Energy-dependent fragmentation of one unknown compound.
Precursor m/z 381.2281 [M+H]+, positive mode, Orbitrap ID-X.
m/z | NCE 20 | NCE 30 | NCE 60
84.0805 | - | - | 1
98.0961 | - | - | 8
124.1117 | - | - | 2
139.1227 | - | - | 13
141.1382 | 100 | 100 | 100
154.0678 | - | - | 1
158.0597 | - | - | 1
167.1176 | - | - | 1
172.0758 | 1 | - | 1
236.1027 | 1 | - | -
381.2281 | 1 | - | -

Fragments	141.1382 C8H17N2+, 139.1227 C8H15N2+
Formula	C22H28N4O2
Smiles	O=C(NCc1ccc(Cn2ccccc2=O)cc1)N1CCN2CCCCC2C1
